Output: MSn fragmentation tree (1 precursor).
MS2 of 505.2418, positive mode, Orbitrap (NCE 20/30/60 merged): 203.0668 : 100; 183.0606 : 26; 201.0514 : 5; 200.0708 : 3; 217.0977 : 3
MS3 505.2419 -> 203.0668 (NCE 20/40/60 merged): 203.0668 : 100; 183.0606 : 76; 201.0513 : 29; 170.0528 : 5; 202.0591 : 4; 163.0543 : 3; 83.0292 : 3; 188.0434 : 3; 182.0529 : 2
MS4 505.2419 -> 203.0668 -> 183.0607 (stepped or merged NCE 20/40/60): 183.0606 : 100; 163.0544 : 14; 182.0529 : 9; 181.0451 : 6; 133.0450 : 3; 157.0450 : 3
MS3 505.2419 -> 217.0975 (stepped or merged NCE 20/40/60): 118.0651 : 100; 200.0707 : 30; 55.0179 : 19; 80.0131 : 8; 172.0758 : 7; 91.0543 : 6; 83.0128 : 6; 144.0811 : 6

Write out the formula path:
C29H31F2N4O2+ -(C16H22N4O2)-> C13H9F2+ -(FH)-> C13H8F+
C29H31F2N4O2+ -(C17H18F2N2)-> C12H13N2O2+
1. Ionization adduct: [M+H]+
2. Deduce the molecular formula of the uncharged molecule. C29H30F2N4O2
3. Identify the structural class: Benzenoids > Benzene and substituted derivatives > Diphenylmethanes
4. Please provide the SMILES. NC(CC(=O)N1CCN(C(c2ccc(F)cc2)c2ccc(F)cc2)CC1)C(=O)N1Cc2ccccc2C1
5. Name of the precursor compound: 1G244
